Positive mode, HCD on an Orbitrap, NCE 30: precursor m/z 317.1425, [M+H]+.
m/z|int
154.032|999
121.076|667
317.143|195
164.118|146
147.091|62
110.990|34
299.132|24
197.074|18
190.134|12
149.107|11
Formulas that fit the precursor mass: C16H20N4OS (-1.8 ppm), C10H19F3N4O4 (-1.9 ppm), C10H23Cl2FN6 (+2.2 ppm), C11H20F4N4S (+2.4 ppm), C9H17FN10S (+3.1 ppm); 20 CHNOPSFCl formulas within 5 ppm. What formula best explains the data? C16H20N4OS. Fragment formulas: 164.118 C9H14N3+; 154.032 C7H8NOS+; 147.091 C9H11N2+; 121.076 C7H9N2+; 110.990 C5H3OS+. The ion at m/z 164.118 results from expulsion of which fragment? C7H7NOS. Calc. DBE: 9. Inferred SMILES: O=C(NCCN1CCN(c2ccccn2)CC1)c1cccs1.
